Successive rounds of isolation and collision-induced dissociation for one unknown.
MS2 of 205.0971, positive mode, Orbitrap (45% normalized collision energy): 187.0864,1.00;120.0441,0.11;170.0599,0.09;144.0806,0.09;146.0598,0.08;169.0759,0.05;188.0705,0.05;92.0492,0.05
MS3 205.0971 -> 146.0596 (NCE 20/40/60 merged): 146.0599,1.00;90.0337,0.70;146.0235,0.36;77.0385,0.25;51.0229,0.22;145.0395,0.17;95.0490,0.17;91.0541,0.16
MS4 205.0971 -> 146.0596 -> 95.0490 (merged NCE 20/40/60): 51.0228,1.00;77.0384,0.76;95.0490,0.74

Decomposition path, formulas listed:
C11H13N2O2+ -(C2H5NO)-> C9H8NO+ -(C3HN)-> C6H7O+
Adduct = [M+H]+
Formula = C11H12N2O2
Smiles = OCCCc1nc(O)c2ccccc2n1
Name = Pegamine
Main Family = Nitrariaceae
